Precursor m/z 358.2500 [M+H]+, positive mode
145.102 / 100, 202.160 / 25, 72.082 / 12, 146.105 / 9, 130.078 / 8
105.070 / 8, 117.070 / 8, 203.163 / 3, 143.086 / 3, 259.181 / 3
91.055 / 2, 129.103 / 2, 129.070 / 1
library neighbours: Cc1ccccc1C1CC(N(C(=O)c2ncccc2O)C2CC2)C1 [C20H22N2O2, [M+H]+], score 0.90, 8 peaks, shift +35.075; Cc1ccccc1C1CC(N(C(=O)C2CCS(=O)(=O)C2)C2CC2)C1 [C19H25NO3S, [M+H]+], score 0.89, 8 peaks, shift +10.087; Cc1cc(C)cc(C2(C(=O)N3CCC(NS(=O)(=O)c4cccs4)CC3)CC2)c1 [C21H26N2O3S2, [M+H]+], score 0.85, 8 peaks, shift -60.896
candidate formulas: C12H33FN7O2P (+2.8 ppm), C21H31N3O2 (+3.1 ppm), C15H33F2N3O4 (-3.3 ppm), C26H31N (-8.2 ppm); 21 CHNOPSFCl formulas within 10 ppm
formula: C21H31N3O2
diagnostic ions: 91.055 = benzyl/tropylium; 72.082 = valine immonium
name: (2S)-2-amino-N-({cyclopropyl[3-(2-methylphenyl)cyclobutyl]carbamoyl}methyl)-3-methylbutanamide
smiles: Cc1ccccc1C1CC(N(C(=O)CNC(=O)C(N)C(C)C)C2CC2)C1
instrument: Bruker timsTOF Pro 2
collision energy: 40 eV
ccs: 186.8
